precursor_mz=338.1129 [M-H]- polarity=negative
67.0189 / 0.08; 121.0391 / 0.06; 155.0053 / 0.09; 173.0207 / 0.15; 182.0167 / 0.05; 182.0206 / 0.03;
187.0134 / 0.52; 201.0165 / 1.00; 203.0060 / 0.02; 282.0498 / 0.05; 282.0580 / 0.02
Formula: C16H16F3N3O2
Fragments: 282.0498 C12H7F3N3O2-, 182.0167 C7H2F2N3O-, 121.0391 C6H5N2O-
Smiles: O=c1[nH]c(C(F)(F)F)ccc1-c1noc(C2(C3CCC3)CCC2)n1
Instrument: Bruker timsTOF Pro 2
Collision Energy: 60 eV
Ccs: 180.6
